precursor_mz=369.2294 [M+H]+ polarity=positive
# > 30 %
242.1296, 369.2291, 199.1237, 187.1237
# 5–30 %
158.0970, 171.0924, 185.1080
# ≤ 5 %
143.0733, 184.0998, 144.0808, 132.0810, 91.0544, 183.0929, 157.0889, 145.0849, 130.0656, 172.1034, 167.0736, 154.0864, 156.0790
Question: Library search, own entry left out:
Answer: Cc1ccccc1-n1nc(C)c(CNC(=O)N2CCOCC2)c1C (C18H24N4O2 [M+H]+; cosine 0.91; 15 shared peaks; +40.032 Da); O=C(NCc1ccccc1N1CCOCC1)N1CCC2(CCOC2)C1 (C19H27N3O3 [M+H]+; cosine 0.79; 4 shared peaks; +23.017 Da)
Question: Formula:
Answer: C21H28N4O2
Question: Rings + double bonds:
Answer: 10
Question: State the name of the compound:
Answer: 2-cyclopropyl-N-{[3,5-dimethyl-1-(2-methylphenyl)-1H-pyrazol-4-yl]methyl}-4-hydroxypyrrolidine-1-carboxamide
Question: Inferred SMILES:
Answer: Cc1ccccc1-n1nc(C)c(CNC(=O)N2CC(O)CC2C2CC2)c1C
Question: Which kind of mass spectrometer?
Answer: Bruker timsTOF Pro 2
Question: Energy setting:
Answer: 20/40/60 eV combined
Question: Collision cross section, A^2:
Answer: 193.0
